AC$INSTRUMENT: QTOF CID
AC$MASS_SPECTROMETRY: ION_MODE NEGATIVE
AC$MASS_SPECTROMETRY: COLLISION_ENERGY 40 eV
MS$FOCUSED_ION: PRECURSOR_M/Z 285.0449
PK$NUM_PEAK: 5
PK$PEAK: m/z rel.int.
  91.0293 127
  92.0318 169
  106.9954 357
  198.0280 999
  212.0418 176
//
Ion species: [M-H]-. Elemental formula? C13H10N4O2S. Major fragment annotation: 91.0293 C5H3N2-. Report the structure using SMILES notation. c1(C=Cc2nc3ccc(C(=O)O)cc3s2)cnnn1C. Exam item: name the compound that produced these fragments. 2-[2-(1-methyl-1H-1,2,3-triazol-5-yl)ethenyl]-1,3-benzothiazole-6-carboxylic acid.
